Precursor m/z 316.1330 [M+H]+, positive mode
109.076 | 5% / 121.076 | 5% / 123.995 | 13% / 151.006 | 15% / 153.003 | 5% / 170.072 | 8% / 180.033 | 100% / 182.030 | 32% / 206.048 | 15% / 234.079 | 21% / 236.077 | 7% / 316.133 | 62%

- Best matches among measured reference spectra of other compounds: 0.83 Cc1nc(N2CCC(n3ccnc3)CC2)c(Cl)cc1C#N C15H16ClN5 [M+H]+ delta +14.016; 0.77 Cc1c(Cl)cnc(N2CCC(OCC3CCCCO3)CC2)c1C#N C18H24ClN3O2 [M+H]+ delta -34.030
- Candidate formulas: C16H18ClN5 (+2.1 ppm), C11H23FNO6P (+3.2 ppm), C16H17F4NO (+3.5 ppm), C19H16F3N (+7.1 ppm); 46 CHNOPSFCl formulas within 10 ppm
- What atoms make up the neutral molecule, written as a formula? C16H18ClN5
- Determine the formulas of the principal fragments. 234.079 C12H13ClN3+, 206.048 C10H9ClN3+, 180.033 C8H7ClN3+, 151.006 C7H4ClN2+, 123.995 C6H3ClN+
- Sum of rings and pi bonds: 10
- Name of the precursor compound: 5-chloro-2-methyl-6-[4-(1-methyl-1H-pyrazol-4-yl)piperidin-1-yl]pyridine-3-carbonitrile
- Structure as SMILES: Cc1nc(N2CCC(c3cnn(C)c3)CC2)c(Cl)cc1C#N
- Instrument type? Bruker timsTOF Pro 2
- CE: 20/40/60 eV combined
- CCS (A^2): 177.6
